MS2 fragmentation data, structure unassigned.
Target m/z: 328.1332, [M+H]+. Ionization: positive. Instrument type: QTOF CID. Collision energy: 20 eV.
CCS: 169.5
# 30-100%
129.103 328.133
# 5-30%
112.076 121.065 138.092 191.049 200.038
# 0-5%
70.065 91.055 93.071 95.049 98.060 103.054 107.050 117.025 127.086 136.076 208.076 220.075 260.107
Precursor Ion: C14H22N3O4S+
Diagnostic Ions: 70.065 = pyrrolinium (proline/pyrrolidine immonium)
Formula: C14H21N3O4S
Smiles: CN1CC(NS(=O)(=O)N2CCCC2c2ccco2)CCC1=O
Name: 2-(furan-2-yl)-N-(1-methyl-6-oxopiperidin-3-yl)pyrrolidine-1-sulfonamide
